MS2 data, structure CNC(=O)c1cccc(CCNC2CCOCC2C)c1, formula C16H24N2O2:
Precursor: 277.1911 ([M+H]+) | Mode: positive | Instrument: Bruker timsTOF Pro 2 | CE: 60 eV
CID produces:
77.0395=39 C6H5+|79.0552=16 C6H7+|91.0552=36 C7H7+|102.0475=4 C8H6+|103.0551=100 C8H7+|105.0706=36 C8H9+|115.0550=11 C9H7+|117.0577=5 C8H7N+|120.0812=4 C8H10N+|131.0500=33 C9H7O+|144.0815=13 C10H10N+|146.0618=6 C9H8NO+|147.0685=11 C9H9NO+|148.0768=5 C9H10NO+|162.0919=5 C10H12NO+
Ion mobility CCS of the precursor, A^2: 166.7
